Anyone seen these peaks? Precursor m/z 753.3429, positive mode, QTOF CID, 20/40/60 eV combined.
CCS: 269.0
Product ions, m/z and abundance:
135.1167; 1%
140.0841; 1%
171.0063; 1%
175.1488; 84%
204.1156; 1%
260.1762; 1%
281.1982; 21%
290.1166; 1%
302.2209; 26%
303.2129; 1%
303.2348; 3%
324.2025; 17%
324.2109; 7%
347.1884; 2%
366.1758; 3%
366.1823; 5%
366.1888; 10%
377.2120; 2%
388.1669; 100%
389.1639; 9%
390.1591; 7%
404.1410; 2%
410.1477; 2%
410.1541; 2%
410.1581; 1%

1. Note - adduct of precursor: [2M+Na]+
2. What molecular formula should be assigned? C18H27N3O3S
3. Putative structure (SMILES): c1c(C(C)(C)C)cc(C)c(CS(=O)(=O)c2nnc(O)n2CCC)c1C
